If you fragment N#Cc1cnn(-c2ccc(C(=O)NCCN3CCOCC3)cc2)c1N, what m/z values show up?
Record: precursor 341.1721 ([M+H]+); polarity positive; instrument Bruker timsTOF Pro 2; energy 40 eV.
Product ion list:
STRONG:
211.0620, 254.1042
MEDIUM:
156.0558, 183.0670
WEAK:
114.0910, 155.0599
Collision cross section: 192.7
